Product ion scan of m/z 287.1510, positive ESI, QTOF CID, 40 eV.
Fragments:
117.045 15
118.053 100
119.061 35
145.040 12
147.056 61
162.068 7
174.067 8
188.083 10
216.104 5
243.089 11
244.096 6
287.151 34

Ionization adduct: [M+H]+. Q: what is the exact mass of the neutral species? 286.1430. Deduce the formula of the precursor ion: C15H19N4O2+. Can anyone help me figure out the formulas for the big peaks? 147.056 C8H7N2O+, 145.040 C8H5N2O+, 119.061 C7H7N2+, 118.053 C7H6N2+, 117.045 C7H5N2+. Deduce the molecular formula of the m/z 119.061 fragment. C7H7N2+. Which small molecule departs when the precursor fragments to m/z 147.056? C7H12N2O. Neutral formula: C15H18N4O2. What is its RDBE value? 9. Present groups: amide; lactam; pyridine; piperazine; imidazole. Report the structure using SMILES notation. CCCC1C(=O)NCCN1C(=O)c1ccc2nccn2c1.
